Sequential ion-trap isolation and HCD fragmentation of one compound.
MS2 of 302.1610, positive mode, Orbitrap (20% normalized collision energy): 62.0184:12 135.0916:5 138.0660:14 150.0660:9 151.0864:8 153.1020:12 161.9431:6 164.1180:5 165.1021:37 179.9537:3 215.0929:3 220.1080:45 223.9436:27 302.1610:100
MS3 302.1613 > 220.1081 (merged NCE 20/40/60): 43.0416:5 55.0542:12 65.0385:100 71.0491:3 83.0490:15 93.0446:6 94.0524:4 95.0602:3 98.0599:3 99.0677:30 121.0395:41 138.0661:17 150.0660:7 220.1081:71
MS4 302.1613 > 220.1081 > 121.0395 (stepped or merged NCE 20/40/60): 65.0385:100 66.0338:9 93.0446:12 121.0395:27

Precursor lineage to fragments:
C15H20N5O2+ -(C4H6N2)-> C11H14N3O2+ -(C5H9NO)-> C6H5N2O+
Precursor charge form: [M+H]+. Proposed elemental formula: C15H19N5O2. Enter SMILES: C1CCOC1(CNC(=O)c1ccnnc1C)c1cnn(C)c1.
